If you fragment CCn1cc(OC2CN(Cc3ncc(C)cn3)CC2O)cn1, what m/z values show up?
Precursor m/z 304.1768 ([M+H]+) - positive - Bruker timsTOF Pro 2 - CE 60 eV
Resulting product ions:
68.0497 6 C4H6N+
78.0348 4 C5H4N+
79.0292 5 C4H3N2+
80.0499 44 C5H6N+
82.0655 30 C5H8N+
95.0613 18 C5H7N2+
107.0612 100 C6H7N2+
108.0689 100 C6H8N2+
132.0694 4 C8H8N2+
133.0764 4 C8H9N2+
136.0875 59 C7H10N3+
147.0790 4
147.0916 4 C9H11N2+
159.0923 5 C10H11N2+
174.1033 14 C10H12N3+
176.1189 19 C10H14N3+
Collision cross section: 177.0
